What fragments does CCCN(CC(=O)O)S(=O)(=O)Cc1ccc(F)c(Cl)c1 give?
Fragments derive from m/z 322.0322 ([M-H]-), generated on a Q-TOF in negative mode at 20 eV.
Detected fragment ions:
peakList <- data.frame(mass_to_charge = c(322.0318, 206.9689, 116.0717, 143.0068, 186.9967, 278.0418, 242.0752, 205.9611, 240.0593, 79.9573),
  intensity = c(100, 47, 38, 24, 24, 17, 14, 7, 7, 4),
  ann = c("C12H14ClFNO4S-", "C7H5ClFO2S-", "C5H10NO2-", "C7H5ClF-", NA, "C11H14ClFNO2S-", NA, "C7H4ClFO2S-", NA, "O3S-"))
CCS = 167.1
